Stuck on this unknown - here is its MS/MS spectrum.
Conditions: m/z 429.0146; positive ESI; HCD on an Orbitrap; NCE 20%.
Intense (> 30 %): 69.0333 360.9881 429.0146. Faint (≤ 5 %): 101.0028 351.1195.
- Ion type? [M+H]+
- State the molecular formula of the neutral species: C17H12Cl2F2N4OS
- Give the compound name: BMS-3
- Proposed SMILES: n1c(C(F)F)cc(-c2cnc(NC(=O)C3CC3)s2)n1-c1c(Cl)cccc1Cl
